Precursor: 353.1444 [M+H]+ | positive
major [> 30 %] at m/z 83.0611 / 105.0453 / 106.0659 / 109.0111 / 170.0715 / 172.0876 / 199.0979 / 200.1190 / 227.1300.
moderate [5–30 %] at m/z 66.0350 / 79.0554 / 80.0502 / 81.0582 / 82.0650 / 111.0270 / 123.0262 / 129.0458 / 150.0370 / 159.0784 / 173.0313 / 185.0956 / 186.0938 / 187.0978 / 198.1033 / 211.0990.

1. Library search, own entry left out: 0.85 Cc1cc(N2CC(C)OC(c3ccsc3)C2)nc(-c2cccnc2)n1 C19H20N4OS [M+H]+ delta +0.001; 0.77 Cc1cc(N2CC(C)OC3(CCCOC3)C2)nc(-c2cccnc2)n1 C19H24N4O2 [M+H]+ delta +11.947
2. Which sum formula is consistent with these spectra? C19H20N4OS
3. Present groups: pyridine; morpholine; thiophene; pyrimidine
4. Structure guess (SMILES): Cc1cc(N2CC(C)OC(c3ccsc3)C2)nc(-c2ccncc2)n1
5. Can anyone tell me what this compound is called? 2-methyl-4-[6-methyl-2-(pyridin-4-yl)pyrimidin-4-yl]-6-(thiophen-3-yl)morpholine
6. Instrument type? Bruker timsTOF Pro 2
7. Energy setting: 60 eV
